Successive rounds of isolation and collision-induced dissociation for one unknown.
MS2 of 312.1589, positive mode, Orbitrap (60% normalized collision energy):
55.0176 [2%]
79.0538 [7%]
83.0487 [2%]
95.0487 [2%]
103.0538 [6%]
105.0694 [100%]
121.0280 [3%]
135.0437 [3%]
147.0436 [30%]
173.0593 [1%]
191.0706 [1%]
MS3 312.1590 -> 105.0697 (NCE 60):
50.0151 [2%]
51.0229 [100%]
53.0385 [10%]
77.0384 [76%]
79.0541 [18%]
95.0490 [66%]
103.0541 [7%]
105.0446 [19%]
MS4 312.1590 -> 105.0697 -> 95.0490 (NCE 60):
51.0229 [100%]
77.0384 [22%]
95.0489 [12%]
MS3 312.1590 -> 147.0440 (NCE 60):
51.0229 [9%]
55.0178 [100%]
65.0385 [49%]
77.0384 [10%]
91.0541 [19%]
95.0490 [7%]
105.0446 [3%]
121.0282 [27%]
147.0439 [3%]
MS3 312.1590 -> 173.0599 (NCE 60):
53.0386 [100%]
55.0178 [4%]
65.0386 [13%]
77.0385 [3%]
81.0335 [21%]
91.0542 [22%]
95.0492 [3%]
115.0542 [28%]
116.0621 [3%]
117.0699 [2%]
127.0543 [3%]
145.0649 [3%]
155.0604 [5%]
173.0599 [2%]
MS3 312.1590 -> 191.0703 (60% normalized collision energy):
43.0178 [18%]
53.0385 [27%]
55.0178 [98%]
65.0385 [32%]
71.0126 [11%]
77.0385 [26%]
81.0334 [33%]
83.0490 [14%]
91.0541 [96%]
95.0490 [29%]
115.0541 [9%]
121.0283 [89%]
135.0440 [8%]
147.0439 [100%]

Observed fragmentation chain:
C19H22NO3+ -(C11H13NO3)-> C8H9+
C19H22NO3+ -(C10H15NO)-> C9H7O2+
C19H22NO3+ -(C8H13NO)-> C11H9O2+
C19H22NO3+ -(C8H11N)-> C11H11O3+
What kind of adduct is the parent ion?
[M+H]+
From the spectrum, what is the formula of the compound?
C19H21NO3
Identify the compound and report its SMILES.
CC(NC(=O)CCC1COc2ccccc2O1)c1ccccc1
